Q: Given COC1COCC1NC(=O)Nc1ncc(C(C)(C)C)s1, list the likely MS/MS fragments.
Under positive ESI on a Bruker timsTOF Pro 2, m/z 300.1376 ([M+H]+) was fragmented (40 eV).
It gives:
Strong | 157.080 [C7H13N2S+] 183.059 [C8H11N2OS+]
Medium | 101.017 [C3H5N2S+] 142.056 [C6H10N2S+] 159.076 [C6H11N2O3+] 168.035 [C7H8N2OS+]
Weak | 118.086 [C5H12NO2+] 141.049 [C6H9N2S+]
